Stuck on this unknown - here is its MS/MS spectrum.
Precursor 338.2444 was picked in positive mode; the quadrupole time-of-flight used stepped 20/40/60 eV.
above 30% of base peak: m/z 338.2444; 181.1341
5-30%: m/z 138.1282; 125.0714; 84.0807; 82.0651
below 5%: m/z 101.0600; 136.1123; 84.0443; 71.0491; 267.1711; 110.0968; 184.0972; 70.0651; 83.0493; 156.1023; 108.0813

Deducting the [M+H]+ adduct from the precursor gives 338.2444 - 1.0073 = 337.2371 Da.
Entry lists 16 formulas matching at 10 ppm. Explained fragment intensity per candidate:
C18H31N3O3 +1.7 ppm, 100%
C12H32N7O2P +4.8 ppm, 47%
C14H27N9O +9.7 ppm, 92%
C18H31N3O3 explains m/z 267.1711 as C14H23N2O3+, a fragment for which C14H27N9O has no subformula.
C18H31N3O3 accounts for the largest share of fragment intensity and is selected (+1.7 ppm, RDBE 5).
Can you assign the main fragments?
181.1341 C10H17N2O+, loss of C8H15NO2
138.1282 C9H16N+, loss of C9H16N2O3
136.1123 C9H14N+, loss of C9H18N2O3
125.0714 C6H9N2O+, loss of C12H23NO2
101.0600 C5H9O2+, loss of C13H23N3O
84.0807 C5H10N+, loss of C13H22N2O3; tetrahydropyridinium (piperidine type)
82.0651 C5H8N+, loss of C13H24N2O3
Substructure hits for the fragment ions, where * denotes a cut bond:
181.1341 *C(=O)NC1CCN(CC(=C)C)CC1
138.1282 *C1CCN(CC(=C)C)CC1
136.1123 *C1CCN(CC(=C)C)CC1
125.0714 *C(=O)NC1CCN(*)CC1
Verdict: 7-methyl-N-[1-(2-methylprop-2-en-1-yl)piperidin-4-yl]-2,6-dioxa-9-azaspiro[4.5]decane-9-carboxamide, formula C18H31N3O3, SMILES C=C(C)CN1CCC(NC(=O)N2CC(C)OC3(CCOC3)C2)CC1.
